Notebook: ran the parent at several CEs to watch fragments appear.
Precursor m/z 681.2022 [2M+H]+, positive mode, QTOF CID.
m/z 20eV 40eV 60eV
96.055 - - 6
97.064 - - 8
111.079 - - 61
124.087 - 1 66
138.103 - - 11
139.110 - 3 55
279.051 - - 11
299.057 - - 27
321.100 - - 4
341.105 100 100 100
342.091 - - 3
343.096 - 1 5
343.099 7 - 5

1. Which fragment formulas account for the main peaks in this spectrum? 341.105 C15H16F3N4S+; 299.057 C12H10F3N4S+; 279.051 C12H9F2N4S+; 138.103 C7H12N3+; 124.087 C6H10N3+
2. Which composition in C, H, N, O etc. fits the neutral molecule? C15H15F3N4S
3. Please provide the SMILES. CCCn1c(C)nnc1CSc1ccc(C#N)c(C(F)(F)F)c1
